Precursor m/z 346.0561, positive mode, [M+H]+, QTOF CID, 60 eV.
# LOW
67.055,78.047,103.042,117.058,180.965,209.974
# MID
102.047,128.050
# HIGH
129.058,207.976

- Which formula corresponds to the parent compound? C16H16BrN3O
- 2D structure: Brc1ccc2[nH]c(CNC(=O)C3(C#N)CCCC3)cc2c1
